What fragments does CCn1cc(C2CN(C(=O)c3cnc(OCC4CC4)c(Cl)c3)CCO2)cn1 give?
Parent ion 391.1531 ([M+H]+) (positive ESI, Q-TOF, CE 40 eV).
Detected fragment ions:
(86.0605, 8%) (C4H8NO+), (95.0247, 3%) (C4H3N2O+), (97.0767, 8%) (C5H9N2+), (123.0561, 12%) (C6H7N2O+), (127.9905, 6%) (C5H3ClNO+),
(139.0876, 9%) (C7H11N2O+), (155.9857, 100%) (C6H3ClNO2+), (182.1296, 36%) (C9H16N3O+), (200.0116, 7%), (210.0331, 7%),
(222.0441, 4%), (250.0750, 27%)
CCS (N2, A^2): 204.5
